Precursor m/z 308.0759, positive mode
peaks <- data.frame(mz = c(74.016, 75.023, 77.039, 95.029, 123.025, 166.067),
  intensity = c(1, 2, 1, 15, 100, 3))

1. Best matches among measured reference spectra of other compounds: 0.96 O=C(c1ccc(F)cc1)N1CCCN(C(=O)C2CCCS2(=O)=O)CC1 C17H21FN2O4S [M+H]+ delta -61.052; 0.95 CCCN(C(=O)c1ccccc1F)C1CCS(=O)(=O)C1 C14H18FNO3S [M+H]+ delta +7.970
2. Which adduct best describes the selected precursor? [M+H]+
3. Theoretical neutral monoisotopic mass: 307.0678
4. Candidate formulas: C15H14FNO3S (+2.5 ppm), C7H18FN3O5S2 (+4.7 ppm), C8H17ClF2N3O3P (+7.2 ppm), C9H15Cl2N7O (-9.4 ppm); 58 CHNOPSFCl formulas within 10 ppm
5. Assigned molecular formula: C15H14FNO3S
6. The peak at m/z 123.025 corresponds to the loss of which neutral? C8H11NO2S
7. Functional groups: amide; sulfone; benzene ring; aryl fluoride
8. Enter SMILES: O=C(NCCS(=O)(=O)c1ccccc1)c1ccccc1F
9. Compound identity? N-[2-(benzenesulfonyl)ethyl]-2-fluorobenzamide
10. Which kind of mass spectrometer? Bruker timsTOF Pro 2
11. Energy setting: 40 eV
